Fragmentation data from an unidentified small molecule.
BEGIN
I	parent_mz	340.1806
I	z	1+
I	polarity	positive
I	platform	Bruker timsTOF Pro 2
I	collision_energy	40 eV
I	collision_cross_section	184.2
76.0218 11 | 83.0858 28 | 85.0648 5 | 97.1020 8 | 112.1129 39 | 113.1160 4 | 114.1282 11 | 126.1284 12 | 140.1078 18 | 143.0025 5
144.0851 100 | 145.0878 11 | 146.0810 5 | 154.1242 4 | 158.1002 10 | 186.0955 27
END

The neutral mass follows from [M+H]+ as 340.1806 - 1.0073 = 339.1733 Da.
With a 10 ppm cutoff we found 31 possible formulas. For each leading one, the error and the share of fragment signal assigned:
C15H25N5O2S +1.3 ppm, 95%
C12H26FN5O3S -2.1 ppm, 93%
C12H29N5O2S2 -8.7 ppm, 93%
The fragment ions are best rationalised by C15H25N5O2S (delta +1.3 ppm, RDBE 6).
Explained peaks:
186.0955 C9H16NOS+, loss of C6H10N4O
144.0851 C7H14NS+, loss of C8H12N4O2
140.1078 C8H14NO+, loss of C7H12N4OS
126.1284 C8H16N+, loss of C7H10N4O2S
114.1282 C7H16N+, loss of C8H10N4O2S
112.1129 C7H14N+, loss of C8H12N4O2S
83.0858 C6H11+, loss of C9H15N5O2S
Fragments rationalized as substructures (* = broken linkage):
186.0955 *SCC(=O)N1CC(C)CC(C)C1
140.1078 *C(=O)N1CC(C)CC(C)C1
114.1282 *N1CC(C)CC(C)C1
112.1129 *N1CC(C)CC(C)C1
Output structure O1CCC(n2nnnc2SCC(=O)N2CC(C)CC(C)C2)CC1, formula C15H25N5O2S.
